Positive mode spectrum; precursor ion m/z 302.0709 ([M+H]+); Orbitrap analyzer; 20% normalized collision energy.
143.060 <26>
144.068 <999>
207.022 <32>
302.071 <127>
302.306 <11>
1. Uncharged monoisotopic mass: 301.0633
2. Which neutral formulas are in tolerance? C13H8F5N3 (-0.7 ppm), C13H11N5O2S (+0.9 ppm), C9H16FNO7S (+1.6 ppm), C10H15ClF3N3S (+3.0 ppm); 23 CHNOPSFCl formulas within 5 ppm
3. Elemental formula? C13H11N5O2S
4. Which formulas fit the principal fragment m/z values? 207.022 C9H7N2O2S+, 144.068 C9H8N2+
5. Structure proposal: Nc1ncc(S(=O)(=O)Nc2cccc3cccnc23)cn1
